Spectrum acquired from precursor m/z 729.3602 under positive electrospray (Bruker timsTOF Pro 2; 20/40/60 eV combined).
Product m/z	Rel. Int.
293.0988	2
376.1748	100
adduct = [2M+Na]+
formula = C19H23N5O2
fragments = 376.1748 C19H23N5NaO2+
rdbe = 11
